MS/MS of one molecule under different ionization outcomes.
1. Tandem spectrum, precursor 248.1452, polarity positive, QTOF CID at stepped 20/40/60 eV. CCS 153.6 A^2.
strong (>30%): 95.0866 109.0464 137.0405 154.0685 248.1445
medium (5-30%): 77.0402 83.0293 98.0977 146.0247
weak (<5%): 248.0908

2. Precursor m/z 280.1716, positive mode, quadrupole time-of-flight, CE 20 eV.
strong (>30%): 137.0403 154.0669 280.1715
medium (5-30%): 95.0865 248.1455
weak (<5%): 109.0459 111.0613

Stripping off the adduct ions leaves 279.1641 from 248.1452 as [M+H-CH3OH]+; 279.1643 from 280.1716 as [M+H]+.
FORMULA: C16H22FNO2
FRAGMENTS: from the [M+H]+ precursor, 248.1455 C15H19FNO+; 154.0669 C8H9FNO+; 137.0403 C8H6FO+; 111.0613 C7H8F+; 95.0865 C7H11+
SMILES: COCC1CCC(NC(=O)c2cc(F)ccc2C)CC1
